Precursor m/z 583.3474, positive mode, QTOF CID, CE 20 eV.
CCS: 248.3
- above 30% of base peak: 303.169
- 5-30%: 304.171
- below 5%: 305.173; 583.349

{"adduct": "[2M+Na]+", "formula": "C15H24N2O3", "fragments": "303.169 C15H24N2NaO3+"}
